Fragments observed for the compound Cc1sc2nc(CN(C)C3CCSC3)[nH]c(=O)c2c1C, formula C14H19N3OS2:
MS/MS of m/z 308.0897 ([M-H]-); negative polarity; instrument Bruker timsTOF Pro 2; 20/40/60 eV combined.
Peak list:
dominant (30-100%): 308.0901 [C14H18N3OS2-]. intermediate (5-30%): 152.0177 192.0359 [C9H8N2OS-] 193.0440 [C9H9N2OS-] 222.0717 [C10H12N3OS-] 232.0545 [C11H10N3OS-] 262.1018 [C13H16N3OS-]. minor (0-5%): 274.1033 [C14H16N3OS-].
